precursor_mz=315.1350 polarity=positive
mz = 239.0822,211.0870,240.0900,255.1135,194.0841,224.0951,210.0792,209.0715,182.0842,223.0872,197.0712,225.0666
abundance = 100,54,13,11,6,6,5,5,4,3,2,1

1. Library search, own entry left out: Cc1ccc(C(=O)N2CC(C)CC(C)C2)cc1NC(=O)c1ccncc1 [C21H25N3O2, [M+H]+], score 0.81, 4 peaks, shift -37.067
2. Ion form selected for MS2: [M+H]+
3. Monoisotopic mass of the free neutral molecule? 314.1267
4. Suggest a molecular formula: C17H18N2O4
5. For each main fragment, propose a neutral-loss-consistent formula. 240.0900 C14H12N2O2+, 239.0822 C14H11N2O2+, 211.0870 C13H11N2O+
6. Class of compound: Organoheterocyclic compounds > Indoles and derivatives > Pyridoindoles
7. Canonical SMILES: CCc1c(C(=O)OC)ncc2[nH]c3cc(OC)c(OC)cc3c12
8. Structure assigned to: DMCM
9. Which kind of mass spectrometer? Orbitrap ID-X
10. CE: 60% (normalized)
